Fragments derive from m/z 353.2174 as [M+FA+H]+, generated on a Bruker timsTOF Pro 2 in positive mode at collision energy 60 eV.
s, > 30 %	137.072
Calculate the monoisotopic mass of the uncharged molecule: 306.2056. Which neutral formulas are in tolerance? C11H27ClN8 (-0.2 ppm), C16H34OS2 (-1.5 ppm), C16H26N4O2 (-3.0 ppm); 13 CHNOPSFCl formulas within 10 ppm. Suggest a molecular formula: C16H26N4O2. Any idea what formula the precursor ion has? C17H29N4O4+. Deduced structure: Cc1nc(C)c(CC(=O)NC(C)CN2CCCCC2)c(=O)[nH]1.
